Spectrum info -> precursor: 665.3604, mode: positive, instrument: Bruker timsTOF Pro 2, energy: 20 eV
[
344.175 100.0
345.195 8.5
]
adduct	[2M+Na]+
formula	C17H24FN3O2
fragments	344.175 C17H24FN3NaO2+
